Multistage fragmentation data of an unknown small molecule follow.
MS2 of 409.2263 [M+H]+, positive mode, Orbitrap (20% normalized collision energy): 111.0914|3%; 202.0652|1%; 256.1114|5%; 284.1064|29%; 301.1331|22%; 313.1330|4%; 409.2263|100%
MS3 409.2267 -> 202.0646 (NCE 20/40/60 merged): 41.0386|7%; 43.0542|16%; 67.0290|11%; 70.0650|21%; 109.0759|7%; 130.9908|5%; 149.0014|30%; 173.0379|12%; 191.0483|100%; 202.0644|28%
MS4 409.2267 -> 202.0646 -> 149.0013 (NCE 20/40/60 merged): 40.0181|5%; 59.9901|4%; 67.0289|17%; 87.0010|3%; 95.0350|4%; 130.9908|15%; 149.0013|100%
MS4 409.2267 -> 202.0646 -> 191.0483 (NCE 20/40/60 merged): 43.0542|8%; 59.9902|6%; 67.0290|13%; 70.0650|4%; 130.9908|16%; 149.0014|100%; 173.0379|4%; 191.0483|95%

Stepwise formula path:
C20H33N4O3S+ -(C13H21NO)-> C7H12N3O2S+
Formula	C20H32N4O3S
Smiles	CC(C)n1cnc(S(=O)(=O)N2CCC(C(=O)NCCC3=CCCCC3)CC2)c1
Name	N-[2-(CYCLOHEX-1-EN-1-YL)ETHYL]-1-{[1-(PROPAN-2-YL)-1H-IMIDAZOL-4-YL]SULFONYL}PIPERIDINE-4-CARBOXAMIDE
